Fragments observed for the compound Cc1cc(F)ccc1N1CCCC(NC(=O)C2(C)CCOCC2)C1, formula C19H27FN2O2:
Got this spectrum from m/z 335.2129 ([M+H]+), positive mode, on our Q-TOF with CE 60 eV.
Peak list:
109.045 [55] C7H6F+
135.048 [24] C8H6FN+
136.056 [100] C8H7FN+
138.072 [36] C8H9FN+
148.056 [27] C9H7FN+
149.064 [36] C9H8FN+
164.087 [39] C10H11FN+
192.119 [49] C12H15FN+
